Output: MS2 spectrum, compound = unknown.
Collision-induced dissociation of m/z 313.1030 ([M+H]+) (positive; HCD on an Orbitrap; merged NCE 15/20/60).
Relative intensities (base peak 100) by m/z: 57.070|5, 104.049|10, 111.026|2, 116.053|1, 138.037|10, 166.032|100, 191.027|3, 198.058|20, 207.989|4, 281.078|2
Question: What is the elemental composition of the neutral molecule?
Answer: C14H20N2O2S2
Question: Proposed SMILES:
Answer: CCCCNC(=S)Nc1sc2c(c1C(=O)OC)CCC2
